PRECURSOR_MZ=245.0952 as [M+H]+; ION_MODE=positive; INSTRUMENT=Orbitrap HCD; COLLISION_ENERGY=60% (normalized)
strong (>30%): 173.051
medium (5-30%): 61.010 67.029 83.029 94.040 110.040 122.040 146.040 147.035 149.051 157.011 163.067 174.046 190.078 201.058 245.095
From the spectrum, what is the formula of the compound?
C11H9FN6
State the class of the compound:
Pyrazolo3,4-dpyrimidines
Which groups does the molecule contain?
aniline nitrogen, benzene ring, pyrazole, pyrimidine, aryl fluoride
Propose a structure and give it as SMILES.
Nc1ncnc2n[nH]c(Nc3ccc(F)cc3)c12
